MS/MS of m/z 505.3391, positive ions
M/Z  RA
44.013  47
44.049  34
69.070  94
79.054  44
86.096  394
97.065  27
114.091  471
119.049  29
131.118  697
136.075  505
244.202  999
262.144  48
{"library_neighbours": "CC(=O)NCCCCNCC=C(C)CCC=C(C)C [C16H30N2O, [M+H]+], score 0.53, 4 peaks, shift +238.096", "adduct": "[M+H]+", "neutral_mass": "504.3312", "formula": "C27H44N4O5", "smiles": "CCCCCC(=O)NC(Cc1ccc(O)cc1)C(=O)NC(C(=O)NCCCCCC(N)=O)C(C)CC", "name": "dihexa", "instrument": "Orbitrap ID-X, MSn scans merged into one pseudo-MS2", "collision_energy": "NCE 15/20/40/60 merged"}
